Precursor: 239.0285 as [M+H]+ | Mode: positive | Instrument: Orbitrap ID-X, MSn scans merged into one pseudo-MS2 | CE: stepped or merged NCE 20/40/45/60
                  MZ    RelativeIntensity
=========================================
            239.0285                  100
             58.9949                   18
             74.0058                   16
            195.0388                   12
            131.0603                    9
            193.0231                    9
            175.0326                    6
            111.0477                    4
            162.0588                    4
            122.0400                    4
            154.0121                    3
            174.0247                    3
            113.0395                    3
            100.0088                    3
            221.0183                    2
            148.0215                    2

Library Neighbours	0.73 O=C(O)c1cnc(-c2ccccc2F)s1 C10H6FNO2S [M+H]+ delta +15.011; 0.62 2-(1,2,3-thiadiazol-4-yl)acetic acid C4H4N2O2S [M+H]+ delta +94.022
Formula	C10H7FN2O2S
Fragments	195.0388 C9H8FN2S+; 193.0231 C9H6FN2S+; 175.0326 C9H7N2S+; 122.0400 C7H5FN+; 111.0477 C6H6FN+
Smiles	c1cc(C(=O)O)c(F)cc1Nc1nccs1
